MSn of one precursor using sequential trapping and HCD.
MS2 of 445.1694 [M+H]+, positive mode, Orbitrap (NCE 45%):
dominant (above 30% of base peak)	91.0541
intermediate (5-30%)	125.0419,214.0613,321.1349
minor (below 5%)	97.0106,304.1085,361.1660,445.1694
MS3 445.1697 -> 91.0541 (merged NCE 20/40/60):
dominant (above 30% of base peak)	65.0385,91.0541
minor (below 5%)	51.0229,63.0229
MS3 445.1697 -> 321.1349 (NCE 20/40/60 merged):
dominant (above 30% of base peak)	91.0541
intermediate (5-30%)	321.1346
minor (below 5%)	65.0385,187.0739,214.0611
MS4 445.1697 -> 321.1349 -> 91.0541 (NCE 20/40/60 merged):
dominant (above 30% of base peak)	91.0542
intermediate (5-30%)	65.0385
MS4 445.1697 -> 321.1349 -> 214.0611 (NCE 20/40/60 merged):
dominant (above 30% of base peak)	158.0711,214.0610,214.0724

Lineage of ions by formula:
C25H25N4O2S+ -(C18H18N4O2S)-> C7H7+
C25H25N4O2S+ -(C7H8S)-> C18H17N4O2+ -(C11H10N4O2)-> C7H7+
C25H25N4O2S+ -(C7H8S)-> C18H17N4O2+ -(C7H9N)-> C11H8N3O2+
Which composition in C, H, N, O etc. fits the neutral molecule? C25H24N4O2S. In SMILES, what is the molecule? CCC(NC(=O)c1ccc2c(c1)nc1n2CCN(Cc2ccccc2)C1=O)c1cccs1.
